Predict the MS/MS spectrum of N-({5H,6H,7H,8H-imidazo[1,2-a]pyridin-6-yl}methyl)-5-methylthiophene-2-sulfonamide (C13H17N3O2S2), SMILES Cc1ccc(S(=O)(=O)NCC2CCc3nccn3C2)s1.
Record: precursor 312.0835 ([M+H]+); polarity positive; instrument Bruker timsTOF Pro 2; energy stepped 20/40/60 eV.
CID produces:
add_peak(312.0840, 1.00) C13H18N3O2S2+; add_peak(121.0765, 0.45) C7H9N2+; add_peak(95.0606, 0.13) C5H7N2+; add_peak(96.0683, 0.11) C5H8N2+; add_peak(82.0526, 0.10) C4H6N2+; add_peak(160.9730, 0.07) C5H5O2S2+; add_peak(81.0447, 0.06) C4H5N2+; add_peak(107.0606, 0.05) C6H7N2+; add_peak(113.0055, 0.04); add_peak(135.0924, 0.04) C8H11N2+; add_peak(119.0606, 0.03) C7H7N2+; add_peak(151.1107, 0.03); add_peak(133.0761, 0.03) C8H9N2+
CCS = 167.8
